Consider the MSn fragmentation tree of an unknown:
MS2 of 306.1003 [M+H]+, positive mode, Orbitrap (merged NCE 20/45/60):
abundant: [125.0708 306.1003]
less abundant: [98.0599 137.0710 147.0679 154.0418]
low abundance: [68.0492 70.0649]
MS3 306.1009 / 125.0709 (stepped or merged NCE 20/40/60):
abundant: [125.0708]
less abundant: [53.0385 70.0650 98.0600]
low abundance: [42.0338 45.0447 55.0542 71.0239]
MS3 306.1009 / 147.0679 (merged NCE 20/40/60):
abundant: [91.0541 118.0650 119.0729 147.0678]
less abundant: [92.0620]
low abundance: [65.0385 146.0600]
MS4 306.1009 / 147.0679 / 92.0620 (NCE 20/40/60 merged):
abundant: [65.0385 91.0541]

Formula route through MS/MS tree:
C15H17ClN3O2+, minus C9H8ClNO gives C6H9N2O+
Formula	C15H16ClN3O2
Smiles	Cc1ccc(NC(=O)Cn2cnc(C)c(C)c2=O)cc1Cl
